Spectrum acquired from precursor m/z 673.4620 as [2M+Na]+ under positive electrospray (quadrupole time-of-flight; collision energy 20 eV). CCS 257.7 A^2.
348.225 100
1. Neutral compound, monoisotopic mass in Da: 325.2365
2. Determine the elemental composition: C17H31N3O3
